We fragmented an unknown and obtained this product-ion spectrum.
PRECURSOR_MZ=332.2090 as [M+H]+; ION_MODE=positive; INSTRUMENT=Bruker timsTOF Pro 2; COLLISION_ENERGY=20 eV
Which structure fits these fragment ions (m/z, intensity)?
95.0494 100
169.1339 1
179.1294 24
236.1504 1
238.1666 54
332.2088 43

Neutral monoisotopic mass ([M+H]+): 332.2090 - 1.0073 = 331.2017 Da
Taking C17H25N5O2 from the 16 candidates at 10 ppm (+2.7 ppm error, RDBE 8).
Taking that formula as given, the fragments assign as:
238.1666 C11H20N5O+, loss of C6H6O
179.1294 C9H15N4+, loss of C8H11NO2
95.0494 C6H7O+, loss of C11H19N5O
What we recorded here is N-methyl-N-[(5-methylfuran-2-yl)methyl]-2-{3-[(1H-1,2,4-triazol-1-yl)methyl]piperidin-1-yl}acetamide, with formula C17H25N5O2 and SMILES Cc1ccc(CN(C)C(=O)CN2CCCC(Cn3cncn3)C2)o1.
The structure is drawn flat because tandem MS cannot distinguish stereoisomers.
